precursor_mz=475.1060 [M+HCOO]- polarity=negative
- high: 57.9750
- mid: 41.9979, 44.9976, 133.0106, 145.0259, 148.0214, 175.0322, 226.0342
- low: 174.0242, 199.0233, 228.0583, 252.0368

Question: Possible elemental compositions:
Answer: C17H29Cl2O6P (-0.2 ppm), C21H17F3N4OS (+0.7 ppm), C13H27ClF3N2O4PS (+1.9 ppm), C23H18ClF3N2O (+4.2 ppm), C21H15ClN8O (+4.8 ppm); 138 CHNOPSFCl formulas within 5 ppm
Question: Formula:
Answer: C21H17F3N4OS
Question: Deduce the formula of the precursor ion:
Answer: C22H18F3N4O3S-
Question: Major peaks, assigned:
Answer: 41.9979 CNO-
Question: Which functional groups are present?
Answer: amide, benzene ring, imidazole, trifluoromethyl
Question: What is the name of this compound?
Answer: N-({2-ETHYL-6-PHENYLIMIDAZO[2,1-B][1,3,4]THIADIAZOL-5-YL}METHYL)-4-(TRIFLUOROMETHYL)BENZAMIDE
Question: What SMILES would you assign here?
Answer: CCc1nn2c(CNC(=O)c3ccc(C(F)(F)F)cc3)c(-c3ccccc3)nc2s1
Question: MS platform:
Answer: Orbitrap ID-X
Question: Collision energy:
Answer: NCE 60
